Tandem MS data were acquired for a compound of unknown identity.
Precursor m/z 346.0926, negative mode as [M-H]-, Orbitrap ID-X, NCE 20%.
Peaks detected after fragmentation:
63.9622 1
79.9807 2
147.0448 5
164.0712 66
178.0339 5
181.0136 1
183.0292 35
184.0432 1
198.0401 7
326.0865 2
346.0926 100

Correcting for [M-H]-, the parent compound comes out at 346.0926 + 1.0073 = 347.0999 Da.
Of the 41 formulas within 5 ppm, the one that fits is C15H19F2NO4S (-1.2 ppm, RDBE 6).
My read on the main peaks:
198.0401 C6H10F2NO2S-, loss of C9H8O2
183.0292 C6H9F2O2S-, loss of C9H9NO2
178.0339 C6H9FNO2S-, loss of C9H9FO2
164.0712 C9H10NO2-, loss of C6H8F2O2S
147.0448 C9H7O2-, loss of C6H11F2NO2S
Suggested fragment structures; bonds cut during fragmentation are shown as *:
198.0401 *NS(=O)(=O)CC1CCCC1(F)F
183.0292 *S(=O)(=O)CC1CCCC1(F)F
164.0712 *NC(Cc1ccccc1)C(=O)O
147.0448 *C(Cc1ccccc1)C(=O)O
Our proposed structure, O=C(O)C(Cc1ccccc1)NS(=O)(=O)CC1CCCC1(F)F, matches the formula C15H19F2NO4S.
